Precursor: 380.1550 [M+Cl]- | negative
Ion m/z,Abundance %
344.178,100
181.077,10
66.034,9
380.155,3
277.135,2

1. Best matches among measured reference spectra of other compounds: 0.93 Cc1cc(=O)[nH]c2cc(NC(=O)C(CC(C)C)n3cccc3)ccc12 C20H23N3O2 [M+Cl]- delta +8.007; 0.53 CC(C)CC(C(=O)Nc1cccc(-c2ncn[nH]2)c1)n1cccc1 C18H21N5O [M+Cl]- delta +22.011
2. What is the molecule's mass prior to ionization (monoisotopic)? 345.1853
3. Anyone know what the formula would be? C19H24FN3O2
4. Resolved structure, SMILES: CC(C)CC(C(=O)Nc1ccc(F)c(C(=O)N(C)C)c1)n1cccc1
5. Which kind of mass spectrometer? Orbitrap ID-X, MSn scans merged into one pseudo-MS2
6. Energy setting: stepped or merged NCE 15/20/40/60
